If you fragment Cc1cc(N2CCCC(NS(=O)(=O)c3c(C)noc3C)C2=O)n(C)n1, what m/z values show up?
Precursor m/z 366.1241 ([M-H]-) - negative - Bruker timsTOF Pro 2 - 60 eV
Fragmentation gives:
INTENSE | 96.045 [C5H6NO-]; 110.072 [C5H8N3-]; 95.049; 136.088 [C7H10N3-]
MODERATE | 177.115 [C9H13N4-]; 121.065; 118.981 [C3H3O3S-]; 84.045 [C4H6NO-]; 213.033 [C8H9N2O3S-]; 82.029 [C4H4NO-]; 120.057 [C6H6N3-]; 63.962 [O2S-]; 79.957 [O3S-]; 150.104 [C8H12N3-]; 79.981 [H2NO2S-]; 149.072 [C8H9N2O-]
Ion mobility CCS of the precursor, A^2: 183.1
